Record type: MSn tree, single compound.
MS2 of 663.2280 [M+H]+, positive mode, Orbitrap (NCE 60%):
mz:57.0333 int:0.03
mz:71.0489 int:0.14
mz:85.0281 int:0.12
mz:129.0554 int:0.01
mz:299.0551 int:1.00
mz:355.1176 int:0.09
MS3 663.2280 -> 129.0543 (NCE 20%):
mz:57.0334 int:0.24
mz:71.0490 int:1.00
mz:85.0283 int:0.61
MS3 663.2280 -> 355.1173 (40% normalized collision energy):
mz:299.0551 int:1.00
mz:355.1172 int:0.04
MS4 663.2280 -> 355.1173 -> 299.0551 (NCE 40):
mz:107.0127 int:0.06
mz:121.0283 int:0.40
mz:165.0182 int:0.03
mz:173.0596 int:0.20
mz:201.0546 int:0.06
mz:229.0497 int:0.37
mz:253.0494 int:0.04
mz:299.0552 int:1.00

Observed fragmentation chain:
C32H39O15+ -(C26H30O12)-> C6H9O3+
C32H39O15+ -(C12H20O9)-> C20H19O6+ -(C4H8)-> C16H11O6+
Q: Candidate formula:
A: C32H38O15
Q: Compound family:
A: Phenylpropanoids and polyketides > Flavonoids
Q: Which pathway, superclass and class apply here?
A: Shikimates and Phenylpropanoids / Flavonoids
Q: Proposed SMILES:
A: OC1C(O)C(CO)OC(Oc2cc(O)c3c(=O)c(OC4OC(C)C(O)C(O)C4O)c(-c4ccc(O)cc4)oc3c2CC=C(C)C)C1O
Q: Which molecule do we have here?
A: Epimedoside A
Q: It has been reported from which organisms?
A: Epimedium diphyllum, Vancouveria hexandra and 7 more
